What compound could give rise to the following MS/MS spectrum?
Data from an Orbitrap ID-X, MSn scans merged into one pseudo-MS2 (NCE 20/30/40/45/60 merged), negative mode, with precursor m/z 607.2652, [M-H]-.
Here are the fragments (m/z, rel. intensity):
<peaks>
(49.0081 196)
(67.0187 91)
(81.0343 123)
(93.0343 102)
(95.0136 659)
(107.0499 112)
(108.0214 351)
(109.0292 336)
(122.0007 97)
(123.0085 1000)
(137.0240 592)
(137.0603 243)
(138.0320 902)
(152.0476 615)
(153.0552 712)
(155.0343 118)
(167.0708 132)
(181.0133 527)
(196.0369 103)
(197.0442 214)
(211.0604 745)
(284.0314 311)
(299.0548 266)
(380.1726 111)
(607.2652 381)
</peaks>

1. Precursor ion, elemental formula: C33H39N2O9-
2. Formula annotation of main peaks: 211.0604 C10H11O5-; 153.0552 C8H9O3-; 152.0476 C8H8O3-; 138.0320 C7H6O3-; 95.0136 C5H3O2-
3. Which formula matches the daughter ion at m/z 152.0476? C8H8O3-
4. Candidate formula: C33H40N2O9
5. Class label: Alkaloids and derivatives / Yohimbine alkaloids
6. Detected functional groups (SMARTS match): ester, methoxy, tertiary amine, benzene ring, indole, piperidine
7. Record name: reserpine
8. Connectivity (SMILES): C1(OC(=O)c2cc(OC)c(OC)c(OC)c2)CC2CN3CCc4c([nH]c5cc(OC)ccc45)C3CC2C(C(=O)OC)C1OC
9. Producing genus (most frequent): Rauvolfia
